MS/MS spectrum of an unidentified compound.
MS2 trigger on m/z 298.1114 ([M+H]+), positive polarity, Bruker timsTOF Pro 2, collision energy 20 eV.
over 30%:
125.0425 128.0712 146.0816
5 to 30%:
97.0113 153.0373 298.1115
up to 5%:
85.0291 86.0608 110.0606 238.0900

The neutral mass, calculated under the [M+H]+ assumption, is 298.1114 - 1.0073 = 297.1041 Da.
Filtering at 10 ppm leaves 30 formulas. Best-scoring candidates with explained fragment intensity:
C11H20FNO5S -1.7 ppm, 94%
C14H19NO4S +2.2 ppm, 98%
C8H20N5O3PS +5.6 ppm, 98%
Result: C14H19NO4S (+2.2 ppm, RDBE 6). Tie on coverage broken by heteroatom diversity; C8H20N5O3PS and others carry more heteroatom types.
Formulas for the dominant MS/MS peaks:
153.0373 C8H9OS+, loss of C6H11NO3
146.0816 C6H12NO3+, loss of C8H8OS
128.0712 C6H10NO2+, loss of C8H10O2S
125.0425 C7H9S+, loss of C7H11NO4
97.0113 C5H5S+, loss of C9H15NO4
Q: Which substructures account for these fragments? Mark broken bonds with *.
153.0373 *C(=O)C(C)Cc1cccs1
146.0816 *N1CCOC(CC(=O)O)C1
125.0425 *C(C)Cc1cccs1
97.0113 *Cc1cccs1
What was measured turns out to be CC(Cc1cccs1)C(=O)N1CCOC(CC(=O)O)C1, i.e. C14H19NO4S.
